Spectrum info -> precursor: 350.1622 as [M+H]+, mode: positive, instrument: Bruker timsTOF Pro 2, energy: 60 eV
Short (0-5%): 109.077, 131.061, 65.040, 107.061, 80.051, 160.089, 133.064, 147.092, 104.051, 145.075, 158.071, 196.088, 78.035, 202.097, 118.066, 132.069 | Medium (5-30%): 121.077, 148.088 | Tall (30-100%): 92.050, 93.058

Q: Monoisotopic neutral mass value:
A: 349.1539
Q: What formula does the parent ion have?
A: C19H20N5O2+
Q: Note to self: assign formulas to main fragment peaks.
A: 121.077 C7H9N2+, 93.058 C6H7N+, 92.050 C6H6N+
Q: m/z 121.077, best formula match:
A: C7H9N2+
Q: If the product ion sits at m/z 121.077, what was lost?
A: C12H11N3O2
Q: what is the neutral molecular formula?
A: C19H19N5O2
Q: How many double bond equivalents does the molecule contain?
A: 13
Q: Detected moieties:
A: amide, lactam, benzene ring, pyridine, pyrazole
Q: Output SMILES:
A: Cc1n[nH]c2cc(NC(=O)C3CC(=O)N(Cc4ccccn4)C3)ccc12
Q: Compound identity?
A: N-(3-methyl-1H-indazol-6-yl)-5-oxo-1-[(pyridin-2-yl)methyl]pyrrolidine-3-carboxamide
